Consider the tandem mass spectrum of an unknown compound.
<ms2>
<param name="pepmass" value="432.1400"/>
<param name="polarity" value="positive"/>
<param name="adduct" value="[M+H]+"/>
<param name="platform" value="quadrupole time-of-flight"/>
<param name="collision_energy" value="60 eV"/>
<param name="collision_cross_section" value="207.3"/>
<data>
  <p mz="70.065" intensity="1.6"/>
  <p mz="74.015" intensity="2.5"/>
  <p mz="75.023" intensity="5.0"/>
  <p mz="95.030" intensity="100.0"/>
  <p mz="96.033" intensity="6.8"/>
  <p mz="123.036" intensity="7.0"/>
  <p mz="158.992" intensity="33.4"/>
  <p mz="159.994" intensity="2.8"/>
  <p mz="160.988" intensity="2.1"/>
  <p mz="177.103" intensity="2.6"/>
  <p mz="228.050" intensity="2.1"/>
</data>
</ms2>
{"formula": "C21H22FN3O4S", "smiles": "O=C(Nc1ccc(N2CCCC2=O)cc1)C1CCCN1S(=O)(=O)c1ccc(F)cc1"}
